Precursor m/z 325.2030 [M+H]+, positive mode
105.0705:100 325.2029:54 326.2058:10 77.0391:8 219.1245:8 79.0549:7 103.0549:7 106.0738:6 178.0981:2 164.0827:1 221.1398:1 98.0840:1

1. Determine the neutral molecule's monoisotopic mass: 324.1950
2. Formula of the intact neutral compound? C19H24N4O
3. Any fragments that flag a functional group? 77.0391 = phenyl
4. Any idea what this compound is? 1-[(2-methylphenyl)methyl]-4-(5-methylpyrazine-2-carbonyl)-1,4-diazepane
5. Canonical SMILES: n1cc(C)ncc1C(=O)N1CCCN(Cc2ccccc2C)CC1
6. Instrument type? Bruker timsTOF Pro 2
7. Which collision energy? stepped 20/40/60 eV
8. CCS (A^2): 175.1
